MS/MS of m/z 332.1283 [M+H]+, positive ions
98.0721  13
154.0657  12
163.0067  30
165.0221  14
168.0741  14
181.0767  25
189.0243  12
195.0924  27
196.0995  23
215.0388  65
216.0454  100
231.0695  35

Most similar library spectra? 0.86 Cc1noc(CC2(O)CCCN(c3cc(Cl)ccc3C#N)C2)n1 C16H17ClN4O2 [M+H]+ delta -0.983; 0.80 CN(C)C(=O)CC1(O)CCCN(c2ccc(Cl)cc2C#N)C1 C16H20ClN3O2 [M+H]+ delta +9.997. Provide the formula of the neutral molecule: C16H18ClN5O. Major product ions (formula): 231.0695 C13H12ClN2+; 215.0388 C12H8ClN2+; 196.0995 C13H12N2+; 195.0924 C13H11N2+; 181.0767 C12H9N2+; 165.0221 C8H6ClN2+; 163.0067 C8H4ClN2+; 98.0721 C4H8N3+. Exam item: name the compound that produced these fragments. 4-chloro-2-{3-hydroxy-3-[(4-methyl-4H-1,2,4-triazol-3-yl)methyl]piperidin-1-yl}benzonitrile. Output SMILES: Cn1cnnc1CC1(O)CCCN(c2cc(Cl)ccc2C#N)C1. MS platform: Bruker timsTOF Pro 2. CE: 60 eV. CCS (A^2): 172.5.
